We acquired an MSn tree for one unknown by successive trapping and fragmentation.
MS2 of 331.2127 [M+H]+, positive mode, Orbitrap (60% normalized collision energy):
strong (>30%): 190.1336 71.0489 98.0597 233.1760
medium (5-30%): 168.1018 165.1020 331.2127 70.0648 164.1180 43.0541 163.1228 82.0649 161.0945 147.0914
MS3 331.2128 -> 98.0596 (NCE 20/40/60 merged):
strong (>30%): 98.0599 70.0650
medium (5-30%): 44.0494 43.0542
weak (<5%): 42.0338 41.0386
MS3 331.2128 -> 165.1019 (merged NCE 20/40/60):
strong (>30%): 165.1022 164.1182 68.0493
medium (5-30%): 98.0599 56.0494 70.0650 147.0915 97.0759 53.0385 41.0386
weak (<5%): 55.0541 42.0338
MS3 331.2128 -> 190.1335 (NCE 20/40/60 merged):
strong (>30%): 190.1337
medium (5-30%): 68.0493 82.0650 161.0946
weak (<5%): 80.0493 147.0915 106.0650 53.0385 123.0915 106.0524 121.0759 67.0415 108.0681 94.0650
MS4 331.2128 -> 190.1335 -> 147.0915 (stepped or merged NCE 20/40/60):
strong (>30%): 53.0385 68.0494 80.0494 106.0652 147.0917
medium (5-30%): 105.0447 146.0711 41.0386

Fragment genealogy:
C18H27N4O2+ -(C13H19N3O)-> C5H8NO+
C18H27N4O2+ -(C9H14N2O)-> C9H13N2O+
C18H27N4O2+ -(C7H11NO2)-> C11H16N3+ -(C2H5N)-> C9H11N2+
- Formula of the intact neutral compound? C18H26N4O2
- Translate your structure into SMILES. Cc1nc(C2CC2)nc(N2CCN(C(=O)C3CCCO3)CC2)c1C
- Compound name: 2-cyclopropyl-4,5-dimethyl-6-[4-(oxolane-2-carbonyl)piperazin-1-yl]pyrimidine
